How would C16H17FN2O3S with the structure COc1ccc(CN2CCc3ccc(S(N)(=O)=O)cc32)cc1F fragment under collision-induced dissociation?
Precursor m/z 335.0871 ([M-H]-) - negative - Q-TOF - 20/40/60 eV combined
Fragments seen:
W (up to 5%) | 78.9732 [HNO2S-],116.0506 [C8H6N-]
M (5 to 30%) | 131.0617,169.0207,211.0549 [C9H11N2O2S-]
S (over 30%) | 195.0237,196.0314 [C8H8N2O2S-],335.0870 [C16H16FN2O3S-]
Ion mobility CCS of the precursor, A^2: 184.8
